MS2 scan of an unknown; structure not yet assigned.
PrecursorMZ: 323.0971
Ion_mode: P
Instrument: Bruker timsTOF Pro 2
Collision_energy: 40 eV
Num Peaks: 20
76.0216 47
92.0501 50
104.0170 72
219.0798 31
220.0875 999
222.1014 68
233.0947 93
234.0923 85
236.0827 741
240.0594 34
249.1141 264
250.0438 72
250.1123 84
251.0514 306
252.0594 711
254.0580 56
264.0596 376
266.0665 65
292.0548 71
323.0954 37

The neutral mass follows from [M+H]+ as 323.0971 - 1.0073 = 322.0898 Da.
Considering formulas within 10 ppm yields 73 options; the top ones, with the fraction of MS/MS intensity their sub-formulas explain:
C17H14N4OS +3.1 ppm, 99%
C9H15F5N4OS +3.6 ppm, 99%
C7H18ClF2N6O2P +4.0 ppm, 88%
C15H16FN2O3P +4.9 ppm, 96%
C9H18N6O3S2 +5.1 ppm, 99%
C17H14N4OS or C9H18N6O3S2? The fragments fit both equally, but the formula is C17H14N4OS (+3.1 ppm, RDBE 13).
Peak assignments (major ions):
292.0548 C16H10N3OS+, loss of methylamine (CH5N)
264.0596 C15H10N3S+, loss of C2H5NO
252.0594 C14H10N3S+, loss of C3H5NO
250.0438 C14H8N3S+, loss of C3H7NO
220.0875 C14H10N3+, loss of C3H5NOS
104.0170 C3H6NOS+, loss of C14H9N3
76.0216 C2H6NS+, loss of C15H9N3O
What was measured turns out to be c1(SCC(=O)NC)nc2ccccc2c2nc3ccccc3n12, i.e. C17H14N4OS.
